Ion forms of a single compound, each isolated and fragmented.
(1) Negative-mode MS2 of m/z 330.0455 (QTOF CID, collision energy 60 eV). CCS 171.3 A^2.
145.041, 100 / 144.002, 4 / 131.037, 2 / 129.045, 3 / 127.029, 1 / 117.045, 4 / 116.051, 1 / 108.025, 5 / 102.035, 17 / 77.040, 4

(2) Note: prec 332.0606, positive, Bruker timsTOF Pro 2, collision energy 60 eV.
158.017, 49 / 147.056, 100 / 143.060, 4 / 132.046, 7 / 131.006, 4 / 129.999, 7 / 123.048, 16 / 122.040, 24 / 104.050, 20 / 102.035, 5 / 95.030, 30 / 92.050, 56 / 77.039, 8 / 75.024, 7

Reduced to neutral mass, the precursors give 331.0528 from 330.0455 as [M-H]-; 331.0533 from 332.0606 as [M+H]+.
Molecular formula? C16H11ClFN3O2
Fragment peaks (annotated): from the [M-H]- precursor, 145.041 C8H5N2O-; 144.002 C6H4ClFN-; 117.045 C7H5N2-; 108.025 C6H3FN-; 77.040 C6H5-
Proposed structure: O=C(Cn1ncc(=O)c2ccccc21)Nc1cc(F)ccc1Cl
